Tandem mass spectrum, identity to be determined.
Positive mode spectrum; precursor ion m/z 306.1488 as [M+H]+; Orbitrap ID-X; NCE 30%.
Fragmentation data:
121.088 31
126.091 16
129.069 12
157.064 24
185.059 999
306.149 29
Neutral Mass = 305.1416
Precursor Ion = C20H20NO2+
Fragments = 185.059 C12H9O2+; 121.088 C8H11N+
Formula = C20H19NO2
Rdbe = 12
Groups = amide, methoxy, benzene ring
Smiles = COc1c(C(=O)Nc2ccc(C)cc2C)ccc2ccccc12
